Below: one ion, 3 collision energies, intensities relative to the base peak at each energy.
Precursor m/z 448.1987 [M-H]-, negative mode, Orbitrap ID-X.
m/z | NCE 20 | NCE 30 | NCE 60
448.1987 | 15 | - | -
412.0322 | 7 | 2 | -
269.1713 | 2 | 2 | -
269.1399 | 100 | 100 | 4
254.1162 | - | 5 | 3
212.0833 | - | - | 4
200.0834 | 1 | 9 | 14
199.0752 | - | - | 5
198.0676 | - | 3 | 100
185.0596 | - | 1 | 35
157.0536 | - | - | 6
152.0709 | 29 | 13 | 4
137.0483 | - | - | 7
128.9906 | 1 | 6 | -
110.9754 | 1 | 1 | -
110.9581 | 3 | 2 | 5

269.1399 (C15H17N4O-) dominates at low energy and 198.0676 (C11H8N3O-) at high energy.
1. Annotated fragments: 269.1399 C15H17N4O-, 200.0834 C11H10N3O-, 198.0676 C11H8N3O-
2. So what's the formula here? C24H27N5O4
3. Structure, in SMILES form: COc1ccc(-c2ccc(N3CCN(C(=O)Nc4cc(OC)cc(OC)c4)CC3)nn2)cc1
